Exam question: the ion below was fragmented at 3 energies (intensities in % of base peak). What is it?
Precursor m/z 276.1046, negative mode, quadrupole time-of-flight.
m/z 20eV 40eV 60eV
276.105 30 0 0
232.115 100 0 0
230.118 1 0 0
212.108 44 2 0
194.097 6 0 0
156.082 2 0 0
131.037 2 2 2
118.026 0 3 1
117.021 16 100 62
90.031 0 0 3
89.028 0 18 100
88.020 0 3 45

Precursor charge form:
[M-H]-
Fragment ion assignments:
232.115 C14H15FNO-; 212.108 C14H14NO-; 117.021 C7H3NO-
Which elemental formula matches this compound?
C15H16FNO3
Identify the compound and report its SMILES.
O=C(O)c1ccc(C(=O)NCC2(C3CC3)CC2)c(F)c1
